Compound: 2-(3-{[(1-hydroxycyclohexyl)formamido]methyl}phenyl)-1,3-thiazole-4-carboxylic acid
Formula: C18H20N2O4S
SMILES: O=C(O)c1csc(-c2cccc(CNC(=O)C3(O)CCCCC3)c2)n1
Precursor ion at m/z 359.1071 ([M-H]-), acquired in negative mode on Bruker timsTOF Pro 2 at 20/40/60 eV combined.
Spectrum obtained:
97.0659(0.059); 102.0348(0.190); 174.0383(0.025); 189.0493(0.027); 257.1298(0.174); 275.0984(0.041); 315.1181(1.000); 359.1078(0.119)
